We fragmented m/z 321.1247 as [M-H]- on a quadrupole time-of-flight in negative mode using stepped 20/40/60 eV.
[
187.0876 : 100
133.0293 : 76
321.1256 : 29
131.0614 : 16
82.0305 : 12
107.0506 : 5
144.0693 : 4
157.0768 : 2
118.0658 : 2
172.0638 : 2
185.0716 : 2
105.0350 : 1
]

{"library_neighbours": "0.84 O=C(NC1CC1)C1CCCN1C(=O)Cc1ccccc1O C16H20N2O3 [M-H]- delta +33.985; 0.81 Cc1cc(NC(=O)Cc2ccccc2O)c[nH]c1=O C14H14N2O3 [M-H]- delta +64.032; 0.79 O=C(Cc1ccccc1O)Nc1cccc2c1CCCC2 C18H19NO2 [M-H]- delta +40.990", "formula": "C19H18N2O3", "smiles": "Cc1coc(-c2ccc(C)c(NC(=O)Cc3ccccc3O)c2)n1"}
